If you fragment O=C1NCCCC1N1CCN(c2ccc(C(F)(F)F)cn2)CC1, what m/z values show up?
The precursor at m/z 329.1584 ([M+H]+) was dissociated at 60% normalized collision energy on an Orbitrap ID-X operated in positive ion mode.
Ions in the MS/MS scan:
70.065 82
72.044 7
125.015 2
141.102 3
162.052 4
164.032 4
189.063 100
215.079 25
216.074 4
232.106 3
